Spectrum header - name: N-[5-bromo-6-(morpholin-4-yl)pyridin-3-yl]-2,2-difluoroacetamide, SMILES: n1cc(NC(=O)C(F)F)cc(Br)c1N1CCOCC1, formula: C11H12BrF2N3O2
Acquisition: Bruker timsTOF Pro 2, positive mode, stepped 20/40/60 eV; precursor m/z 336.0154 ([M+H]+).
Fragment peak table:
117.045	54
118.053	81
144.056	226
164.062	57
180.940	41	C6H2BrN2+
196.972	135
197.967	67
212.064	81	C9H8F2N3O+
221.968	40
223.982	368
243.988	322	C8H8BrFN3+
291.989	291	C9H9BrF2N3O+
336.016	999	C11H13BrF2N3O2+
CCS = 163.8
